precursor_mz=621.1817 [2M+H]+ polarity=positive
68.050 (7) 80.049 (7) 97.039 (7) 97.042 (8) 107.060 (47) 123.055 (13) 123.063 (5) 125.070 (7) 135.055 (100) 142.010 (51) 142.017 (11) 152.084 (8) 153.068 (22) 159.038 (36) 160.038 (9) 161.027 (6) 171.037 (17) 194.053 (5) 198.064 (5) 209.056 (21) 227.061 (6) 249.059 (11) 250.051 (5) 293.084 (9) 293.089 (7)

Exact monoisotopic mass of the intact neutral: 310.0877. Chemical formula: C13H12F2N4O3. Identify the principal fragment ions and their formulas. 249.059 C11H7F2N4O+; 142.010 C6H2F2NO+; 135.055 C7H7N2O+; 125.070 C6H9N2O+; 123.055 C6H7N2O+; 107.060 C6H7N2+; 97.039 C4H5N2O+; 68.050 C4H6N+. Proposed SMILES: O=C(NC1COCC1Oc1cn[nH]c1)c1ncc(F)cc1F. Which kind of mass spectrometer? Bruker timsTOF Pro 2. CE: 60 eV. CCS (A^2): 223.1.
